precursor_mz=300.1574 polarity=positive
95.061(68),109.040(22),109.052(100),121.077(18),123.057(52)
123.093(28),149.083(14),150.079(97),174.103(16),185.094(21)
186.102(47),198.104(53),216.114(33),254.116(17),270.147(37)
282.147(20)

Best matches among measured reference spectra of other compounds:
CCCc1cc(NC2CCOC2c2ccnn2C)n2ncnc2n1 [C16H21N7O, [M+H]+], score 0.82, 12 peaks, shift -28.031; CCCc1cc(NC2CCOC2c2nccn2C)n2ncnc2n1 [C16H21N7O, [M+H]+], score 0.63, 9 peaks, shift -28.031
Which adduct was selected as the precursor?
[M+H]+
Formulas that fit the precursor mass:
C14H17N7O (+2.2 ppm), C14H25N3S2 (+3.8 ppm), C16H26ClNS (+8.9 ppm), C11H21N7OS (-9.0 ppm), C11H27ClN3O2P (-9.4 ppm); 28 CHNOPSFCl formulas within 10 ppm
Proposed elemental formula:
C14H17N7O
Note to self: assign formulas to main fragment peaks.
282.147 C14H16N7+; 270.147 C13H16N7+; 150.079 C6H8N5+; 123.093 C7H11N2+; 123.057 C6H7N2O+; 121.077 C7H9N2+; 109.040 C5H5N2O+; 95.061 C5H7N2+
Neutral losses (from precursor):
H2O (water) to 282.147; CH2O (formaldehyde) to 270.147
Identity:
5-methyl-N-[(2S,3S)-2-(1-methyl-1H-pyrazol-5-yl)oxolan-3-yl]-[1,2,4]triazolo[1,5-a]pyrimidin-7-amine
Which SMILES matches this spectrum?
Cc1cc(NC2CCOC2c2ccnn2C)n2ncnc2n1
Instrument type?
Bruker timsTOF Pro 2
CE:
40 eV
CCS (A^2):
167.9
